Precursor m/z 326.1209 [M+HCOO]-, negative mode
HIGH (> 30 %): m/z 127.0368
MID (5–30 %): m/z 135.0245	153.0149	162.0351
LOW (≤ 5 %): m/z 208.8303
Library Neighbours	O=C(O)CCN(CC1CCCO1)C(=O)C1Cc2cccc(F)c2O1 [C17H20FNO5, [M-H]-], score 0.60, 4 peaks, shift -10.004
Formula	C15H17F2NO2
Fragments	127.0368 C7H5F2-
Name	2-(2,3-difluorophenyl)-N-{6-oxaspiro[2.5]octan-1-yl}acetamide
Smiles	C1CC2(CCO1)CC2NC(=O)Cc1cccc(F)c1F
Instrument	Bruker timsTOF Pro 2
Collision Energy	60 eV
Ccs	172.5
